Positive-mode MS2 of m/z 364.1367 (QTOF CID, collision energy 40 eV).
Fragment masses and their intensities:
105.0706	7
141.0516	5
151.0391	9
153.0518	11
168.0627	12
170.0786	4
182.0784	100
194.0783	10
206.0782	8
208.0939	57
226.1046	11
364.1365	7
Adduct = [M+H]+
Fragments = 226.1046 C12H14F2NO+; 208.0939 C12H12F2N+; 206.0782 C12H10F2N+; 194.0783 C11H10F2N+; 182.0784 C10H10F2N+; 168.0627 C9H8F2N+; 153.0518 C9H7F2+; 151.0391 C8H7O3+
Formula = C19H19F2NO4
Smiles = C(O)(COc1ccc(C(=O)O)cc1)CN1CCc2c(F)cc(F)cc2C1
Name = 4-[3-(5,7-difluoro-1,2,3,4-tetrahydroisoquinolin-2-yl)-2-hydroxypropoxy]benzoic acid
